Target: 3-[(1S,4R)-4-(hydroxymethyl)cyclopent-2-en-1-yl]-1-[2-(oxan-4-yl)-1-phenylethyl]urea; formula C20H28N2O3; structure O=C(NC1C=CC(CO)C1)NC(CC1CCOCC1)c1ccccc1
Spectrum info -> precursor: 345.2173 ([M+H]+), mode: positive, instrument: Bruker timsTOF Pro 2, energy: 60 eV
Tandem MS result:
77.0390 32.5 [C6H5+]
79.0548 39.1 [C6H7+]
91.0550 100.0 [C7H7+]
117.0706 28.9 [C9H9+]
128.0629 43.1 [C10H8+]
129.0704 34.2 [C10H9+]
143.0863 20.4 [C11H11+]
145.1027 13.3 [C11H13+]
Ion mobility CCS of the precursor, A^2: 189.0
